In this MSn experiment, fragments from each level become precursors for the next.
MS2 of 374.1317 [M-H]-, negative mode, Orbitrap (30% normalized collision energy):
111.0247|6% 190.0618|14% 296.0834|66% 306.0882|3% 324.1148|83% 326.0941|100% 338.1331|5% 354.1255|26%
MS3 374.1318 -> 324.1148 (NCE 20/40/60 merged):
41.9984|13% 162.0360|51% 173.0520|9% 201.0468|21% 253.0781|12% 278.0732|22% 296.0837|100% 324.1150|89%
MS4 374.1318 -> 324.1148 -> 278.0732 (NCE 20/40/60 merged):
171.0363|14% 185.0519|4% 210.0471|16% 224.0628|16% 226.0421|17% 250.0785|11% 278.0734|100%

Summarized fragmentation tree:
C19H18F2N3O3- -(CH3FO)-> C18H15FN3O2- -(C2H6O)-> C16H9FN3O-
Formula	C19H19F2N3O3
Smiles	O=C(NCc1nc2c(c(=O)[nH]1)COCC2)C1(c2c(F)cccc2F)CCC1
